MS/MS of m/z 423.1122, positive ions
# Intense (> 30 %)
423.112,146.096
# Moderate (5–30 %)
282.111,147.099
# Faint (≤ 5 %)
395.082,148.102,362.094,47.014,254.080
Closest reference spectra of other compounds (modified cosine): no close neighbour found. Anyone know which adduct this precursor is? [M+H]+. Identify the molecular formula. C21H18N4O4S. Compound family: Organoheterocyclic compounds > Pyridines and derivatives > Bipyridines and oligopyridines. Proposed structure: CCOC(=O)c1cnc2ccc(-c3cncc(NS(=O)(=O)c4ccccc4)c3)cn12. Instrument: Orbitrap ID-X. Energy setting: 20% (normalized).
